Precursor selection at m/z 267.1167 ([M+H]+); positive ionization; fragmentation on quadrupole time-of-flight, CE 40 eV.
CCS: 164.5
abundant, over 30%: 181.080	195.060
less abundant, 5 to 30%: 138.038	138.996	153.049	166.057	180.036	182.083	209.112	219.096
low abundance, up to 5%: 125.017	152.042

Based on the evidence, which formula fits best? C13H18N2O2S. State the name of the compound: N-{4,4-dimethyl-4H,5H,6H-cyclopenta[d][1,3]thiazol-2-yl}-3-methyloxetane-3-carboxamide. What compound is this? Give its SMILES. CC1(C(=O)Nc2nc3c(s2)CCC3(C)C)COC1.
